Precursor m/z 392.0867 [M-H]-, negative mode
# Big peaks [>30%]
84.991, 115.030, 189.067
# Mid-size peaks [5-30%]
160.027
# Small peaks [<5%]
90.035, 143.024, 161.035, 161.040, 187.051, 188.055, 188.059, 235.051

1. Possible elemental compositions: C18H14F3N3O4 (+0.9 ppm), C12H16FN5O9 (+2.0 ppm), C17H19ClF3NO4 (-3.8 ppm); 164 CHNOPSFCl formulas within 10 ppm
2. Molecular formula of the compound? C18H14F3N3O4
3. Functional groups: amide; benzene ring; pyrimidine; trifluoromethyl
4. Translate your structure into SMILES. CCn1c(=O)[nH]c2cc(C(=O)Nc3ccccc3OC(F)(F)F)ccc2c1=O
5. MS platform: Bruker timsTOF Pro 2
6. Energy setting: 60 eV
7. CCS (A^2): 186.3
